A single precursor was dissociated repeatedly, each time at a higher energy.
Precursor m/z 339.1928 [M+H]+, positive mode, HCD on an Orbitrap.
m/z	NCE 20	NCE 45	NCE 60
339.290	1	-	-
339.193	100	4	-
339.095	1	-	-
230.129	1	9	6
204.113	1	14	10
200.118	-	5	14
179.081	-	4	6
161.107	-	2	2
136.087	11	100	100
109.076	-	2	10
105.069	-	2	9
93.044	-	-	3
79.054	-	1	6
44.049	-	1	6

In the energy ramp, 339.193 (C18H23N6O+) starts as the base peak and 136.087 (C7H10N3+) ends as it.
1. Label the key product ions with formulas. 204.113 C11H14N3O+, 200.118 C12H14N3+, 136.087 C7H10N3+
2. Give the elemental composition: C18H22N6O
3. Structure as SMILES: Cc1cncnc1N1CCN(C(=O)c2cc3c(nn2)CCCC3)CC1
